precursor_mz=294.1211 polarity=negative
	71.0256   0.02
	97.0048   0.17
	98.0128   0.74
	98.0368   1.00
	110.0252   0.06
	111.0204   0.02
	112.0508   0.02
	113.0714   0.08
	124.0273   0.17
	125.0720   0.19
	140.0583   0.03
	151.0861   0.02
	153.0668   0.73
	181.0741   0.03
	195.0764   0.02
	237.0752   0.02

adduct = [M-H]-
candidate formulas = C12H17N5O4 (+1.1 ppm), C7H17F4N5O3 (+5.5 ppm), C11H21NO8 (+5.6 ppm), C12H17F4N3O (-8.1 ppm); 20 CHNOPSFCl formulas within 10 ppm
formula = C12H17N5O4
fragments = 153.0668 C7H9N2O2-, 125.0720 C6H9N2O-, 98.0368 C3H4N3O-
smiles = CC(C)N1C(=O)CC(NC(=O)Cn2ncn(C)c2=O)C1=O
instrument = Bruker timsTOF Pro 2
collision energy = 40 eV
ccs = 169.3
